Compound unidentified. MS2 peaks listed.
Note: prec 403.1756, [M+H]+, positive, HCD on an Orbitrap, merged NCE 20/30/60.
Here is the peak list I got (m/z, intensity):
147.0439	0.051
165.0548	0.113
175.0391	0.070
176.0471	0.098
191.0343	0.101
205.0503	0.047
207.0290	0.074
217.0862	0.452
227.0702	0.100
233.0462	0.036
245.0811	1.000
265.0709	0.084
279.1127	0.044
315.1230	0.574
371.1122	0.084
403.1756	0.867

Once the [M+H]+ adduct is accounted for, M = 403.1756 - 1.0073 = 402.1683 Da.
Formula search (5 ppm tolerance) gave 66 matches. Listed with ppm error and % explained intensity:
C13H28FN4O7P +0.9 ppm, 84%
C22H26O7 +1.2 ppm, 93%
C10H27ClN10O3S +1.6 ppm, 85%
C22H26O7 explains the most fragment signal, so it is taken as the formula (+1.2 ppm, 10 rings plus double bonds).
Going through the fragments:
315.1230 C18H19O5+, loss of C4H8O2
245.0811 C14H13O4+, loss of C8H14O3
227.0702 C14H11O3+, loss of C8H16O4
217.0862 C13H13O3+, loss of C9H14O4
191.0343 C10H7O4+, loss of C12H20O3
Structural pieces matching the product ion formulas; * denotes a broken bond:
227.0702 *C1c2cc3ccc(=O)oc3cc2OC1C(*)(C)C
The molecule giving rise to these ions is CC(C)C(=O)OC(C)(C)C1Oc2cc3oc(=O)ccc3cc2C1OC(=O)C(C)C (C22H26O7).
